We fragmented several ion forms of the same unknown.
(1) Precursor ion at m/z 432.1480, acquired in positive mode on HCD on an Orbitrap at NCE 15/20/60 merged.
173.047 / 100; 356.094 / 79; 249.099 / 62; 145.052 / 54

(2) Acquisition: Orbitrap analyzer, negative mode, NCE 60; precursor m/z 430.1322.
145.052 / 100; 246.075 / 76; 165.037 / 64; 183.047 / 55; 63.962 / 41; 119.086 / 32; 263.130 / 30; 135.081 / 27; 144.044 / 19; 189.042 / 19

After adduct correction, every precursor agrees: 431.1407 from 432.1480 as [M+H]+, 431.1395 from 430.1322 as [M-H]-.
1. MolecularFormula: C22H25NO6S
2. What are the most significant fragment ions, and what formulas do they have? from the [M-H]- precursor, 246.075 C13H12NO4-, 183.047 C9H11O2S-, 165.037 C9H9OS-, 119.086 C9H11-, 63.962 O2S-
3. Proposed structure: COCCOC(=O)c1c(C)oc2ccc(NS(=O)(=O)c3c(C)cc(C)cc3C)cc12
